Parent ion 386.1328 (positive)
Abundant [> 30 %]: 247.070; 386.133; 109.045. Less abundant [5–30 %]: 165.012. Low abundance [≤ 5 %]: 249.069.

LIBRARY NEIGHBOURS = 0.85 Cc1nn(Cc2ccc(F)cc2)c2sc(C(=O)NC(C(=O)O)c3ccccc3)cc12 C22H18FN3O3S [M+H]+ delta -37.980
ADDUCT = [M+H]+
FORMULA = C20H20FN3O2S
FRAGMENTS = 247.070 C13H12FN2S+; 109.045 C7H6F+
RDBE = 12
NAME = 1-[(4-fluorophenyl)methyl]-N-{5-hydroxyspiro[2.3]hexan-1-yl}-3-methyl-1H-thieno[2,3-c]pyrazole-5-carboxamide
SMILES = Cc1nn(Cc2ccc(F)cc2)c2sc(C(=O)NC3CC34CC(O)C4)cc12
INSTRUMENT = Bruker timsTOF Pro 2
COLLISION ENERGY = 20 eV
CCS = 201.6
